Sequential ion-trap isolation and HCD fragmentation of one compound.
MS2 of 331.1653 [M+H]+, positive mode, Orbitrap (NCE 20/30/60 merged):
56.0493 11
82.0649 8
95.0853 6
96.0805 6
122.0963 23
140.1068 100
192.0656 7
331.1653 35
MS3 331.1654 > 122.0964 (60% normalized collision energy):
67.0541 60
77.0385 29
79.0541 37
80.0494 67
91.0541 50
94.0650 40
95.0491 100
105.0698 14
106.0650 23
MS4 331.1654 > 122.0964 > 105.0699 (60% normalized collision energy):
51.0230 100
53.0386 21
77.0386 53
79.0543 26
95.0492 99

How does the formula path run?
C18H23N2O4+ -(C10H11NO4)-> C8H12N+ -(H3N)-> C8H9+
FORMULA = C18H22N2O4
SMILES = COC(=O)c1cc2cc(NC(=O)CCC3CCNCC3)ccc2o1
